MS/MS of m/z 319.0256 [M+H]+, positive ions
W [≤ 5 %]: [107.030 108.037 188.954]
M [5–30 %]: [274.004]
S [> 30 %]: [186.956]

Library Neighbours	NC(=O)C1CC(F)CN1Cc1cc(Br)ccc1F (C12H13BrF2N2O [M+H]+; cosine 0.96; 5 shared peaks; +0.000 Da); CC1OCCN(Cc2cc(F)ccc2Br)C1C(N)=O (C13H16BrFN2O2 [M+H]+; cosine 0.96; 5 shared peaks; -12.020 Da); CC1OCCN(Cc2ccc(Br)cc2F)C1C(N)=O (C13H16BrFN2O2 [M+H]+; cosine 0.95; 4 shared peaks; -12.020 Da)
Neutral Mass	318.0179
Formula	C12H13BrF2N2O
Fragments	274.004 C11H11BrF2N+; 108.037 C7H5F+
Neutral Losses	CH3NO (formamide (or NH3 + CO)) to 274.004
Smiles	NC(=O)C1CC(F)CN1Cc1cc(F)cc(Br)c1
Instrument	Bruker timsTOF Pro 2
Collision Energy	40 eV
Ccs	160.8
